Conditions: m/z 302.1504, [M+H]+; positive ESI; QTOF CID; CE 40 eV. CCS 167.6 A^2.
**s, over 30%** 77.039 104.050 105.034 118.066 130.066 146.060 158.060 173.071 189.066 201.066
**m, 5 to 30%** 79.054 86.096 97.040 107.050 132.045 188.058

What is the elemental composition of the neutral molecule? C16H19N3O3. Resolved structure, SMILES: c1c(OCC(=O)NCC(C)C)cccc1Oc1ncccn1.
